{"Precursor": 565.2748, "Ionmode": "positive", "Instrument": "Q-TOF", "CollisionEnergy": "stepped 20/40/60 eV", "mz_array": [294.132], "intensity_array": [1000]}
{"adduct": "[2M+Na]+", "formula": "C13H21NO5", "fragments": "294.132 C13H21NNaO5+"}
